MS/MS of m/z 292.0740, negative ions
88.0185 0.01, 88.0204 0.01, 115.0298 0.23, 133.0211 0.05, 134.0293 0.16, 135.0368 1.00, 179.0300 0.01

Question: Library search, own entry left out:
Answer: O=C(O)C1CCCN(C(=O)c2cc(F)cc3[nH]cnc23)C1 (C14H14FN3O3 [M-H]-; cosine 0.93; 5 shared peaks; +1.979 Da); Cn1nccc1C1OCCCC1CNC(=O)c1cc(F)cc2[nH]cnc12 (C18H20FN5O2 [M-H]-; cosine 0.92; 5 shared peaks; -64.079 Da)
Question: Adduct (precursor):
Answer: [M-H]-
Question: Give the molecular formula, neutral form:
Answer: C13H12FN3O4
Question: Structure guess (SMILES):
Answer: O=C(O)C1COCCN1C(=O)c1cc(F)cc2[nH]cnc12
Question: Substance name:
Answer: 4-(6-fluoro-1H-1,3-benzodiazole-4-carbonyl)morpholine-3-carboxylic acid
Question: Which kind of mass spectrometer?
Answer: Bruker timsTOF Pro 2
Question: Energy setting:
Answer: 60 eV
Question: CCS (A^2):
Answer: 159.9
